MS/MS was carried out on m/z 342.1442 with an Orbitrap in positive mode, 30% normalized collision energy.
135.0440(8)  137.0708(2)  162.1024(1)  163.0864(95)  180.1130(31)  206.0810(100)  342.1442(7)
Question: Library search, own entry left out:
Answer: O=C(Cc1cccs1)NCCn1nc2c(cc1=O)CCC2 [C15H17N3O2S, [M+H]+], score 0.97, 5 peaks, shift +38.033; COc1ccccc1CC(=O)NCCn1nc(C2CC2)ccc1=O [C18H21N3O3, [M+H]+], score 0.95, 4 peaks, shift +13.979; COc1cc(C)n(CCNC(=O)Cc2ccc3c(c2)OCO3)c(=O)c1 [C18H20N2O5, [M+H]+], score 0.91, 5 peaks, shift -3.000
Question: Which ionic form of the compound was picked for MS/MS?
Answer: [M+H]+
Question: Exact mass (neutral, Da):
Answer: 341.1376
Question: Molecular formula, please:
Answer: C18H19N3O4
Question: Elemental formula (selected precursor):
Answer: C18H20N3O4+
Question: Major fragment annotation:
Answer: 206.0810 C11H12NO3+, 180.1130 C9H14N3O+, 163.0864 C9H11N2O+, 135.0440 C8H7O2+
Question: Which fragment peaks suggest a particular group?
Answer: 135.0440 = methylenedioxybenzyl or methoxybenzoyl
Question: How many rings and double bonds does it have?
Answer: 11
Question: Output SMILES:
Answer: O=C(Cc1ccc2c(c1)OCO2)NCCn1nc2c(cc1=O)CCC2
